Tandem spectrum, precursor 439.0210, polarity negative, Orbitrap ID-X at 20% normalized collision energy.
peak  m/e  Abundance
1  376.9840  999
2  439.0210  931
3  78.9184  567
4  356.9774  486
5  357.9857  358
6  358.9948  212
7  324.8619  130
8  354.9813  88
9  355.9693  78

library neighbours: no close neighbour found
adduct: [M-H]-
formula: C17H15BrF2N4O3
precursor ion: C17H14BrF2N4O3-
fragments: 376.9840 C15H8BrF2N4O-, 358.9948 C15H9BrFN4O-, 78.9184 Br-
smiles: Cn1cnc2c(F)c(Nc3ccc(Br)cc3F)c(C(=O)NOCCO)cc21
name: Binimetinib
